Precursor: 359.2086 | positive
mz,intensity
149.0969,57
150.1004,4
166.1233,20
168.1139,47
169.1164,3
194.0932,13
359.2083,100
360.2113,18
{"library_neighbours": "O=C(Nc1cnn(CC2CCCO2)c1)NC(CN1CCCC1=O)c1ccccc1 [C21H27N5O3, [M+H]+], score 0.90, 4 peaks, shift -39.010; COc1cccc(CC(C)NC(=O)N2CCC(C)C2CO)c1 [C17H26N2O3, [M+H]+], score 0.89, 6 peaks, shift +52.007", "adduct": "[M+H]+", "formula": "C19H26N4O3", "fragments": "168.1139 C8H14N3O+, 166.1233 C10H16NO+, 149.0969 C10H13O+", "smiles": "COc1ccc(C)cc1CCNC(=O)Nc1cnn(CC2CCCO2)c1", "name": "1-[2-(2-methoxy-5-methylphenyl)ethyl]-3-{1-[(oxolan-2-yl)methyl]-1H-pyrazol-4-yl}urea", "instrument": "Bruker timsTOF Pro 2", "collision_energy": "20 eV", "ccs": "191.4"}
